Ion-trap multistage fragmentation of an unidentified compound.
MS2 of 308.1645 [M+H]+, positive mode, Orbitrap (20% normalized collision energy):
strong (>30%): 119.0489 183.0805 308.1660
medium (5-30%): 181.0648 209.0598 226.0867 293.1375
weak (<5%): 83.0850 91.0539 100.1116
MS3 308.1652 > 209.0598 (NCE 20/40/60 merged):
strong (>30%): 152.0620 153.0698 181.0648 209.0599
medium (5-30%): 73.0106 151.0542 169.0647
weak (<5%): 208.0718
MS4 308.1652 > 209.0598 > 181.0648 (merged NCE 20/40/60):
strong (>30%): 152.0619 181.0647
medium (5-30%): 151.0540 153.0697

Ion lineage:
C20H22NO2+ -(C6H13N)-> C14H9O2+ -(CO)-> C13H9O+
1. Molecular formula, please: C20H21NO2
2. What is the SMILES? C(=O)(Cc1coc2ccc3ccccc3c12)NC1CCCCC1
